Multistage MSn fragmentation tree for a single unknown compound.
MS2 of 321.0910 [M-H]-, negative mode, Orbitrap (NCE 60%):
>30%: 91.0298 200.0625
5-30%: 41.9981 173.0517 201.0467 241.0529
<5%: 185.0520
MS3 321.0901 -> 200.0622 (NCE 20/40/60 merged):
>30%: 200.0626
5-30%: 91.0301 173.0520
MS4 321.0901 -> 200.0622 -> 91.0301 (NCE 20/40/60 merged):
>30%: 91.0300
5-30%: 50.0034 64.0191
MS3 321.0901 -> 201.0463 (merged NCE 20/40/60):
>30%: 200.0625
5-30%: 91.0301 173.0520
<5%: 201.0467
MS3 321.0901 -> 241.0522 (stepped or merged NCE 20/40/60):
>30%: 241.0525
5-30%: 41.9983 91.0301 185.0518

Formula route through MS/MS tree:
C16H10FN6O- -(C5H3N3O)-> C11H7FN3- -(C6H4FN)-> C5H3N2-
- Which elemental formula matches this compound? C16H11FN6O
- Compound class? Organoheterocyclic compounds > Diazanaphthalenes > Benzodiazines
- Output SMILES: c1nccnc1C(=O)NNc1nc2cc(F)ccc2n2cccc12
